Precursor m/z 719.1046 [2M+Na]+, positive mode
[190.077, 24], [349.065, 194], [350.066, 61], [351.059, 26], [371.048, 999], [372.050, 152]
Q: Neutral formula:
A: C16H13FN2O4S
Q: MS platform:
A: Bruker timsTOF Pro 2
Q: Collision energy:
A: 60 eV
Q: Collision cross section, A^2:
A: 253.1
